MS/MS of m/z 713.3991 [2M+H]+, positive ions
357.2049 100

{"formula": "C18H24N6O2", "instrument": "Bruker timsTOF Pro 2", "collision_energy": "40 eV", "ccs": "282.5"}
